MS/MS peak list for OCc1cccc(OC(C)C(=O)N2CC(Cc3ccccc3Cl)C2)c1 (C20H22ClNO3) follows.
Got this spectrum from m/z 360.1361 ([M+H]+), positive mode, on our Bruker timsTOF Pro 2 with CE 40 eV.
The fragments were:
91.055 54 C7H7+
107.050 45 C7H7O+
107.086 36 C8H11+
121.066 38 C8H9O+
125.016 100 C7H6Cl+
129.071 26 C10H9+
133.066 28 C9H9O+
135.081 76 C9H11O+
165.047 35 C10H10Cl+
180.058 67 C10H11ClN+
208.090 37 C12H15ClN+
237.092 37
Collision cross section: 187.5
